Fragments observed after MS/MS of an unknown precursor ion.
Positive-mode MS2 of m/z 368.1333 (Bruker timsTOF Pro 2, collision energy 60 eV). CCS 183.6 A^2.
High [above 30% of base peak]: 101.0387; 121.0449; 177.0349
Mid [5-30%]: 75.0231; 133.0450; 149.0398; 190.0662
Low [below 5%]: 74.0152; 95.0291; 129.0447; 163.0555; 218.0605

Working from [M+H]+: M = 368.1333 - 1.0073 = 367.1260 Da.
89 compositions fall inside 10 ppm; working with C18H22FNO4S (+1.8 ppm; RDBE 8).
Top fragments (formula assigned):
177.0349 C10H6FO2+, loss of C8H17NO2S
149.0398 C9H6FO+, loss of C9H17NO3S
133.0450 C9H6F+, loss of C9H17NO4S
121.0449 C8H6F+, loss of C10H17NO4S
101.0387 C8H5+, loss of C10H18FNO4S
Parts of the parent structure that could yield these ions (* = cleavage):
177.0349 *C(=O)c1oc2ccc(F)cc2c1C
149.0398 *c1oc2ccc(F)cc2c1C
Everything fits O=C(c1oc2ccc(F)cc2c1C)N(CC(C)C)C1CCS(=O)(=O)C1, a C18H22FNO4S molecule.
